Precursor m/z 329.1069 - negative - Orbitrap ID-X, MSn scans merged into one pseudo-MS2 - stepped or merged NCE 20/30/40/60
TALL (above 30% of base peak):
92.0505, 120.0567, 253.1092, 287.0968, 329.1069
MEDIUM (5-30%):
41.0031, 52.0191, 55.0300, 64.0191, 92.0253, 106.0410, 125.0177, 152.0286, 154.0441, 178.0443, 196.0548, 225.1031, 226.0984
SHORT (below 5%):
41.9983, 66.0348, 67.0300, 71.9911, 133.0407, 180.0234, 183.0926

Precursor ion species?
[M-H]-
Molecule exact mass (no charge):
330.1150
Formulas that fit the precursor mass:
C16H18N4O2S (-2.6 ppm), C8H17ClF2N8O2 (+3.2 ppm), C17H24Cl2O2 (-3.5 ppm), C9H23N4O5PS (+4.5 ppm); 33 CHNOPSFCl formulas within 5 ppm
Composition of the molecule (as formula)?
C16H18N4O2S
Can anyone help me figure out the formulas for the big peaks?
287.0968 C14H15N4OS-, 253.1092 C14H13N4O-, 226.0984 C13H12N3O-, 225.1031 C14H13N2O-, 196.0548 C8H10N3OS-, 120.0567 C6H6N3-, 92.0253 C4H2N3-, 52.0191 C3H2N-
Which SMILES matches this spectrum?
CC(=O)Nc1c2c(nn1CC(=O)NCc1ccccc1)CSC2
